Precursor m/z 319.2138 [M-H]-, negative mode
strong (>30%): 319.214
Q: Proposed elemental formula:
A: C17H28N4O2
Q: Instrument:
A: Orbitrap ID-X
Q: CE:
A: NCE 20
